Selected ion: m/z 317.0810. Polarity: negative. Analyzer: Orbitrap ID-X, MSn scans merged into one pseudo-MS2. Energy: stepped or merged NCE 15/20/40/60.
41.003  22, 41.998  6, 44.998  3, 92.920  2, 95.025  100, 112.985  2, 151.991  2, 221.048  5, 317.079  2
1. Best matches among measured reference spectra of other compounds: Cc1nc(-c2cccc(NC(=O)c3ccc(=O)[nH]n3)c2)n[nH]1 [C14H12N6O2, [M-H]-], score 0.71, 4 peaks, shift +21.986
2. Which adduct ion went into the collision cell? [M-H]-
3. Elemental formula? C15H15ClN4O2
4. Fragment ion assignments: 95.025 C4H3N2O-, 41.998 CNO-, 41.003 C2HO-
5. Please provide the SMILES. O=C(Nc1ccc(Cl)cc1)N1CCC(Oc2ccncn2)C1
